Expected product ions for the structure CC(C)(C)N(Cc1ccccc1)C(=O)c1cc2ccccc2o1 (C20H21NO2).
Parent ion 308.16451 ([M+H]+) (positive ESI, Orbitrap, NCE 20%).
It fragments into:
tall (over 30%): [252.10194]
medium (5 to 30%): [174.05512	91.05418]
short (up to 5%): [145.02841]
